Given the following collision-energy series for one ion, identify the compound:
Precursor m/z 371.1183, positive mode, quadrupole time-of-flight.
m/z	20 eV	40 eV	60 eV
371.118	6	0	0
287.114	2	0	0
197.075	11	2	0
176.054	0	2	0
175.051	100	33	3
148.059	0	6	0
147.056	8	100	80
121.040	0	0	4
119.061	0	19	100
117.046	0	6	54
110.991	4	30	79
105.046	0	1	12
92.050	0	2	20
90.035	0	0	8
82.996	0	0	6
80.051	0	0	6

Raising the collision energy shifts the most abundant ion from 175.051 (C9H7N2O2+) to 119.061 (C7H7N2+).
ADDUCT	[M+H]+
FRAGMENTS	197.075 C9H13N2OS+, 175.051 C9H7N2O2+, 147.056 C8H7N2O+, 119.061 C7H7N2+, 117.046 C7H5N2+, 110.991 C5H3OS+, 105.046 C6H5N2+, 92.050 C6H6N+
FORMULA	C18H18N4O3S
SMILES	Cc1ccn(CC(=O)N2CCN(C(=O)c3cccs3)CC2)c(=O)c1C#N
